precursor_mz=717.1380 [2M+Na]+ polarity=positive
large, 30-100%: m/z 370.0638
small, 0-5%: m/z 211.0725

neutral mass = 347.0740
formula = C16H14FN3O3S
instrument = Bruker timsTOF Pro 2
collision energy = 40 eV
ccs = 251.5
